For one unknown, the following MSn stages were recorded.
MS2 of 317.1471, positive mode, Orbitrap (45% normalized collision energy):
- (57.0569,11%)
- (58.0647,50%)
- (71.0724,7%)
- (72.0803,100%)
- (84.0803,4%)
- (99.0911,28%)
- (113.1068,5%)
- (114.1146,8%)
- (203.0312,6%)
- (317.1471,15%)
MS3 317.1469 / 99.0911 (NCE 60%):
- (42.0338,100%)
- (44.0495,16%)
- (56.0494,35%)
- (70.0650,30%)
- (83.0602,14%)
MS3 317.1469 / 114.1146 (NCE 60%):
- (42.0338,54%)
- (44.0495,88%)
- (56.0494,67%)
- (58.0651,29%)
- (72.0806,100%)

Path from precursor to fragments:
C15H20F3N2O2+, minus C10H9F3O2 gives C5H11N2+
C15H20F3N2O2+, minus C9H6F3O2 gives C6H14N2+
1. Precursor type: [M+H]+
2. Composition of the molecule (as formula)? C15H19F3N2O2
3. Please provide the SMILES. CCN1CCN(Cc2ccc(C(=O)O)cc2C(F)(F)F)CC1
